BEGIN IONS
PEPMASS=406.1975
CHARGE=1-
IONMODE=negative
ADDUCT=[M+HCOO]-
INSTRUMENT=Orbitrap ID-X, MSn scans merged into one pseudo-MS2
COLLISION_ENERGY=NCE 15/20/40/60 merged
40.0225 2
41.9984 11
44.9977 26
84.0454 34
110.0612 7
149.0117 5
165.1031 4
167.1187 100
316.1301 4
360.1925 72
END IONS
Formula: C19H27N3O4
Fragments: 360.1925 C19H26N3O4-, 167.1187 C9H15N2O-, 84.0454 C4H6NO-
Diagnostic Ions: 41.9984 = cyanate
Smiles: CCOc1cc(NC(=O)N2CCC(NC(=O)C3CC3)CC2)ccc1OC
